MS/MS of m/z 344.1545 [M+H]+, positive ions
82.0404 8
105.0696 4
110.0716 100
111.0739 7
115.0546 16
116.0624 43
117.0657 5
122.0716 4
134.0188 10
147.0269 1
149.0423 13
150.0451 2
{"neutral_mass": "343.1467", "candidate_formulas": "C13H24ClF2N3O3 (-0.6 ppm), C17H21N5OS (+1.6 ppm), C15H28Cl2FNO2 (-2.6 ppm), C9H22FN7O4S (+10.0 ppm); 50 CHNOPSFCl formulas within 10 ppm", "formula": "C17H21N5OS", "smiles": "CN(Cc1nnc2n1CCC2)C(=O)NC1CCSc2ccccc21", "instrument": "Bruker timsTOF Pro 2", "collision_energy": "60 eV", "ccs": "184.5"}
